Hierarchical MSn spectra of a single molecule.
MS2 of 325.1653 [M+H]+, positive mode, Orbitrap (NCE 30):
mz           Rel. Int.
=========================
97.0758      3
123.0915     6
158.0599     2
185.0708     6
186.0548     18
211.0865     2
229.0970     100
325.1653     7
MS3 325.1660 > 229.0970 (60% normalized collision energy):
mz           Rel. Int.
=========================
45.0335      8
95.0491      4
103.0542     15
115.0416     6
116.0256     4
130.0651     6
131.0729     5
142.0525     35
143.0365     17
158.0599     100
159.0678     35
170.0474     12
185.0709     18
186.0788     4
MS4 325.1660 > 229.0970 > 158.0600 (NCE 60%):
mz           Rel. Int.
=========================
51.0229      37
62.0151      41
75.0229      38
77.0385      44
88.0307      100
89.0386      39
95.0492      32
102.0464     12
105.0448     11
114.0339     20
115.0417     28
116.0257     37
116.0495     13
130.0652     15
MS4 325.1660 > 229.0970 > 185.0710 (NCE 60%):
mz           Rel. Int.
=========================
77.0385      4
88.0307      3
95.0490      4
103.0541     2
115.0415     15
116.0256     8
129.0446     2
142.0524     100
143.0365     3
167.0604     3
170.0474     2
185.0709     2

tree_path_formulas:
C18H21N4O2+ -(C5H8N2)-> C13H13N2O2+ -(C3H5NO)-> C10H8NO+
C18H21N4O2+ -(C5H8N2)-> C13H13N2O2+ -(C2H4O)-> C11H9N2O+
1. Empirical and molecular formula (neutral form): C18H20N4O2
2. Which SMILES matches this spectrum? COc1ccc2nccc(C(=O)NCCn3nc(C)cc3C)c2c1
